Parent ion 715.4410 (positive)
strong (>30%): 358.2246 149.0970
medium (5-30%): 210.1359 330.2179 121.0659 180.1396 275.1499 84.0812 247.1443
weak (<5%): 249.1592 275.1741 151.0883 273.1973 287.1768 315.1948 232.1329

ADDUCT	[2M+H]+
FORMULA	C19H27N5O2
DIAGNOSTIC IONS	84.0812 = tetrahydropyridinium (piperidine type)
SMILES	COc1ccccc1CC(C)N(C)C(=O)c1cn(C2CCNCC2)nn1
INSTRUMENT	Bruker timsTOF Pro 2
COLLISION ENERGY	40 eV
CCS	269.4
